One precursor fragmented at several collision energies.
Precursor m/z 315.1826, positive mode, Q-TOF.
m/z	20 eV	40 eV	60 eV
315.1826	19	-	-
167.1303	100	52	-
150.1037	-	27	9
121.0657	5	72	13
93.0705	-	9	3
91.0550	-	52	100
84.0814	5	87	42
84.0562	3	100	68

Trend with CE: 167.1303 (C8H15N4+) dominant early, 91.0550 (C7H7+) dominant late.
- Adduct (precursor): [M+H]+
- Formula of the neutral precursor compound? C17H22N4O2
- Give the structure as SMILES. C(C(=O)N1CCCCC1c1n[nH]c(C)n1)c1ccccc1OC
